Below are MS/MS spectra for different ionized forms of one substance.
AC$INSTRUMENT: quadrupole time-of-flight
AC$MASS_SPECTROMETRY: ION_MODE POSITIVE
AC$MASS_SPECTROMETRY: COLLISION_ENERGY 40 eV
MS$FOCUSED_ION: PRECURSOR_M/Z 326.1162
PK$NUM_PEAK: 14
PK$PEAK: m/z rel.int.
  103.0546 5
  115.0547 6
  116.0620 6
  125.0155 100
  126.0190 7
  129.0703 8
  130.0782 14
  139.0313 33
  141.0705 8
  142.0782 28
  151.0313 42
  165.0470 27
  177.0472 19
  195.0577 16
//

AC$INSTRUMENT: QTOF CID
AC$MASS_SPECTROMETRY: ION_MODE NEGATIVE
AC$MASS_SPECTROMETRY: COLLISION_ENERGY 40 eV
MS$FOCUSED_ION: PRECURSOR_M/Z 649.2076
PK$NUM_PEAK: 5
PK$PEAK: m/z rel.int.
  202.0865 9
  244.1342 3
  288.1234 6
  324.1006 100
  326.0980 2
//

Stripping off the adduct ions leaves 325.1089 from 326.1162 as [M+H]+, 325.1074 from 649.2076 as [2M-H]-.
FORMULA: C16H20ClNO4
FRAGMENTS: from the [2M-H]- precursor, 324.1006 C16H19ClNO4-; 288.1234 C16H18NO4-; 244.1342 C15H18NO2-; 202.0865 C12H12NO2-
SMILES: Clc1ccccc1C1(C(=O)NC(CC)C(=O)O)CCOCC1
NAME: 2-{[4-(2-chlorophenyl)oxan-4-yl]formamido}butanoic acid
